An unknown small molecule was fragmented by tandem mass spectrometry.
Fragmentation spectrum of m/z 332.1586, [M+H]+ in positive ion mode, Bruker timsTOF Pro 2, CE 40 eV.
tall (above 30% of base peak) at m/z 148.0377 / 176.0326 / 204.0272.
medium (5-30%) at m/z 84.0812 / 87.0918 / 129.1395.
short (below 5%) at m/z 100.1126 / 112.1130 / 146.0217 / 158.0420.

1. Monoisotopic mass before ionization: 331.1508
2. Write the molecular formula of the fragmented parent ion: C15H21F3N3O2+
3. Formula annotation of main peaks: 204.0272 C8H5F3NO2+, 176.0326 C7H5F3NO+, 148.0377 C6H5F3N+, 146.0217 C6H3F3N+, 129.1395 C7H17N2+, 100.1126 C6H14N+, 87.0918 C4H11N2+, 84.0812 C5H10N+
4. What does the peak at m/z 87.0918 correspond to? C4H11N2+
5. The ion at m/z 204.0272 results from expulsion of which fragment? C7H16N2
6. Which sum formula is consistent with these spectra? C15H20F3N3O2
7. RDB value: 6
8. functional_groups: amide, tertiary amine, pyridine, pyrrolidine, trifluoromethyl
9. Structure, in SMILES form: CC1CN(C(=O)Cn2cc(C(F)(F)F)ccc2=O)CC1N(C)C
